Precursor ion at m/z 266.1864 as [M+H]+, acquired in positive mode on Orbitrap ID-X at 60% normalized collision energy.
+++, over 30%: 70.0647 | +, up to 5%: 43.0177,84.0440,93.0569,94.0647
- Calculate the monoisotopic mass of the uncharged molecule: 265.1790
- Formulas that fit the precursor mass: C14H23N3O2 (+0.4 ppm), C7H23N9S (-2.2 ppm), C9H24ClN7 (+3.6 ppm), C11H24FN3O3 (-3.9 ppm)
- MolecularFormula: C14H23N3O2
- Identify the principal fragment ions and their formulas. 70.0647 C4H8N+
- What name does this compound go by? 2-(5-METHYL-1,2-OXAZOL-3-YL)-N-(3-METHYLBUTYL)PYRROLIDINE-1-CARBOXAMIDE
- Structure, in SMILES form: Cc1cc(C2CCCN2C(=O)NCCC(C)C)no1
